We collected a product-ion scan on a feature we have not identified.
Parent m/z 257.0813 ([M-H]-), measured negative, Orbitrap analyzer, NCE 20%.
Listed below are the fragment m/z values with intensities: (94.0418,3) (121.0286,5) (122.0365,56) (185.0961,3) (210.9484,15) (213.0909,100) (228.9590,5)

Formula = C15H14O4
Smiles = O=C(O)Cc1ccc(OCc2ccccc2)c(O)c1
